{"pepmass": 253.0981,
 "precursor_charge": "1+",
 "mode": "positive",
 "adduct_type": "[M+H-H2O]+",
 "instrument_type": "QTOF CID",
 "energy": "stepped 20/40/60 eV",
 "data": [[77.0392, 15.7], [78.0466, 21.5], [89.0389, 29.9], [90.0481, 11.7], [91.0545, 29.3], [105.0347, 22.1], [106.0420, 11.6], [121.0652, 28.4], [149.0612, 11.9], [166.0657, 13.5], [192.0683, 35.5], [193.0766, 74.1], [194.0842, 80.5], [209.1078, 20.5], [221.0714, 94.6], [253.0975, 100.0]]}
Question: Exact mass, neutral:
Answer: 270.1004
Question: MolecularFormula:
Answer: C15H14N2O3
Question: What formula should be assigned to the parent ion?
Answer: C15H13N2O2+
Question: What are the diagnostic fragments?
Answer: 105.0347 = benzoyl, 77.0392 = phenyl
Question: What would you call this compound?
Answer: methyl 4-methyl-3-(pyridine-2-amido)benzoate
Question: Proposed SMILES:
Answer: c1cccnc1C(=O)Nc1cc(C(=O)OC)ccc1C
